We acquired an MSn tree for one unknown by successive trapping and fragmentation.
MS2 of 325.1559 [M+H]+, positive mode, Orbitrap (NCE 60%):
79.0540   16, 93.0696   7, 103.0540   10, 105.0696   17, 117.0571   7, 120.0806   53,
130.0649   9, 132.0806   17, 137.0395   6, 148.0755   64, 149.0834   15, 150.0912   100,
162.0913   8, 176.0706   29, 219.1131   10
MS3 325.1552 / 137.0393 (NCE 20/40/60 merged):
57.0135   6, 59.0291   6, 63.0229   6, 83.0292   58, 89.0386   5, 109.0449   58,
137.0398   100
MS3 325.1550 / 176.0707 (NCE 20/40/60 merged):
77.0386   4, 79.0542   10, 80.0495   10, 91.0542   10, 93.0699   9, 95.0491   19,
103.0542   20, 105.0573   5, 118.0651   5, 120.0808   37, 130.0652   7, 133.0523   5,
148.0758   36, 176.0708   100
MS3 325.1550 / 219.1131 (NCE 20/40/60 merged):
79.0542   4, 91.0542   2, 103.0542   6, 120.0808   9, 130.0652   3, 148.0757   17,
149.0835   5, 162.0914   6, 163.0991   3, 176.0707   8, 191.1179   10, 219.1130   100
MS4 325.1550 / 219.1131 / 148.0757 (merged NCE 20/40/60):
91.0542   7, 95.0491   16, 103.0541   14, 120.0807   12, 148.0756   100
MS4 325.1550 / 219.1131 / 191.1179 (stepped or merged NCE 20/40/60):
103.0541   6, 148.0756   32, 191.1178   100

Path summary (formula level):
C19H21N2O3+, minus C9H11NO gives C10H10NO2+
C19H21N2O3+, minus C7H6O gives C12H15N2O2+, minus C3H5NO gives C9H10NO+
C19H21N2O3+, minus C7H6O gives C12H15N2O2+, minus CO gives C11H15N2O+
FORMULA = C19H20N2O3
SMILES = O=C(c1cc(=O)[nH]c2c1CCCC2)N1CCOc2ccccc2C1
